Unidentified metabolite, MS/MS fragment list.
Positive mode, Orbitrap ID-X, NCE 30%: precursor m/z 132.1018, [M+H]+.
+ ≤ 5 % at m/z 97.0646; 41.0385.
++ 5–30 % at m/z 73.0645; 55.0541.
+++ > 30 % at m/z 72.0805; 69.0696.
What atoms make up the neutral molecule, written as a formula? C6H13NO2
Class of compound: Organic acids and derivatives > Carboxylic acids and derivatives > Amino acids, peptides, and analogues
Elucidated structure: CC(C)C(N)CC(=O)O
Compound: 3-amino-4-methylpentanoic acid
